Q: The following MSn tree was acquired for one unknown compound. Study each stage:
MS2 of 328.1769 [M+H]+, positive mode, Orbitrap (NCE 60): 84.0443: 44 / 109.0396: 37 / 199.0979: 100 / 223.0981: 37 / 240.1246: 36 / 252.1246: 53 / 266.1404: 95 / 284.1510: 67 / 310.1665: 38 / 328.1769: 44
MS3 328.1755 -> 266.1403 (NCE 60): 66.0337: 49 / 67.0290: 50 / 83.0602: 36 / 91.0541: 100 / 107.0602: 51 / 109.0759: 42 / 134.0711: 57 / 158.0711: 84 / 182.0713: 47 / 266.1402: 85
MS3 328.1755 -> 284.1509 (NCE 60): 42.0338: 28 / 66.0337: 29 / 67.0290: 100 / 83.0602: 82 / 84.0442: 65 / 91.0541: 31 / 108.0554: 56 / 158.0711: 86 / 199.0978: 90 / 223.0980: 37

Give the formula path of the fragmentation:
C17H22N5O2+ -(C2H6O2)-> C15H16N5+
C17H22N5O2+ -(C2H4O)-> C15H18N5O+
Predicted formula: C17H21N5O2. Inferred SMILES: c1c(C)cccc1-c1nc2nc(C)cc(N(CCO)CCO)n2n1. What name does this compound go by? 2-[(2-HYDROXYETHYL)[5-METHYL-2-(3-METHYLPHENYL)-[1,2,4]TRIAZOLO[1,5-A]PYRIMIDIN-7-YL]AMINO]ETHAN-1-OL.
